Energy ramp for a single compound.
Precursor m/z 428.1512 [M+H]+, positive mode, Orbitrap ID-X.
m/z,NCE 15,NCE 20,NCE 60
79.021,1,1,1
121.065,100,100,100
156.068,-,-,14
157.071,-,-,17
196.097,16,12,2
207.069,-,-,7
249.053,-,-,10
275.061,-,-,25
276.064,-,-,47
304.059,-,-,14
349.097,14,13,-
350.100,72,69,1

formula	C23H25NO5S
smiles	COc1ccc(CN(C(=O)Cc2cccs2)c2cc(OC)c(OC)c(OC)c2)cc1
name	VII-31
